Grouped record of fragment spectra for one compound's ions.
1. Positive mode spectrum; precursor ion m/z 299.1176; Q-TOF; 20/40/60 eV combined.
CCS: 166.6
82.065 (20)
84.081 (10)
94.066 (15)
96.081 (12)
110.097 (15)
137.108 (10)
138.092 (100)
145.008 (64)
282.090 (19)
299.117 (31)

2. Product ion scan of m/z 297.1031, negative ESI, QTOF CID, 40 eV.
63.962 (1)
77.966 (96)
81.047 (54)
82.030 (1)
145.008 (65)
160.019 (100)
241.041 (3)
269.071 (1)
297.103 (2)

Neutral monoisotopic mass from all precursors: 298.1103 from 299.1176 as [M+H]+; 298.1104 from 297.1031 as [M-H]-.
Empirical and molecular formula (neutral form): C12H18N4O3S. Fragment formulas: from the [M+H]+ precursor, 282.090 C12H16N3O3S+, 145.008 C4H5N2O2S+, 138.092 C8H12NO+, 110.097 C7H12N+, 82.065 C5H8N+. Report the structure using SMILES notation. Cn1cc(S(=O)(=O)NC2CCC(=O)NC23CCC3)cn1.
